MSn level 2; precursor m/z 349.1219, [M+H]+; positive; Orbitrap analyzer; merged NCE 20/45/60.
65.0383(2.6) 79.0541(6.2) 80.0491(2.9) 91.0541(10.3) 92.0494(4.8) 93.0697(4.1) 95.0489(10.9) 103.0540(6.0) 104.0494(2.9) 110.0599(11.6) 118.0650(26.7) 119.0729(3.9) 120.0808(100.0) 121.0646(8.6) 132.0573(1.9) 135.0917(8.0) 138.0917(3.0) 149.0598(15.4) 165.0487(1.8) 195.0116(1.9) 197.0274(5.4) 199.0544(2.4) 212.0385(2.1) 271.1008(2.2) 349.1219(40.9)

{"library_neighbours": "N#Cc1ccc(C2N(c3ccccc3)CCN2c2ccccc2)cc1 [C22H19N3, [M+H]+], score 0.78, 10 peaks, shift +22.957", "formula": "C17H20N2O4S", "groups": "carboxylic acid, sulfonamide, benzene ring, pyridine", "smiles": "CCc1cccnc1CNS(=O)(=O)c1cc(C(=O)O)cc(C)c1C"}
